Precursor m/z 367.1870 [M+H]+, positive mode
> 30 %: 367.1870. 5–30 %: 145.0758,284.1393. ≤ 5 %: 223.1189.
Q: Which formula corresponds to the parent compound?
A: C19H22N6O2
Q: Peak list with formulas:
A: 284.1393 C16H18N3O2+; 223.1189 C10H15N4O2+; 145.0758 C9H9N2+
Q: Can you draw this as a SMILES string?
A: Cn1ncnc1C(=O)NC1CC(Cn2ccnc2-c2ccccc2)CC1O
Q: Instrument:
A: Orbitrap ID-X
Q: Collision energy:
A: 20% (normalized)
